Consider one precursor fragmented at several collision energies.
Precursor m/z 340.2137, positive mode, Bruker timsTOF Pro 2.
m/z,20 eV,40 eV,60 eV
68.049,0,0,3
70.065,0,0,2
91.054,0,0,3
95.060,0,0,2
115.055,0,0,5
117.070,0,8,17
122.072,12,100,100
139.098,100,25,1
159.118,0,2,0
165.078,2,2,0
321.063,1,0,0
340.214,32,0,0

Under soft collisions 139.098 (C6H11N4+) leads; under hard collisions 122.072 (C6H8N3+) leads.
Adduct: [M+H]+
Formula: C19H25N5O
Smiles: CC1(CNC(=O)NC2CCCn3ncnc32)CCCc2ccccc21
